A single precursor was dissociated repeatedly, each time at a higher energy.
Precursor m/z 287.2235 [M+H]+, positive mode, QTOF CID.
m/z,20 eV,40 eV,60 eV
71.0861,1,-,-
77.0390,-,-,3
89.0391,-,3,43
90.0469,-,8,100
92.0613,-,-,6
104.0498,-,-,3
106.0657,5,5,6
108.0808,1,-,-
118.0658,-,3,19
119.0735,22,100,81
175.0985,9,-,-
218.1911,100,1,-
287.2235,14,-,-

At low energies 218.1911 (C15H24N+) dominates the spectrum; 90.0469 (C7H6+) does so at high energies.
Which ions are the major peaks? 218.1911 C15H24N+; 119.0735 C8H9N+; 118.0658 C8H8N+; 90.0469 C7H6+; 89.0391 C7H5+
Which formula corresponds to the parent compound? C17H26N4
2D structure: C(C)C(CC)(CC)CNc1cccc(Cn2cncn2)c1
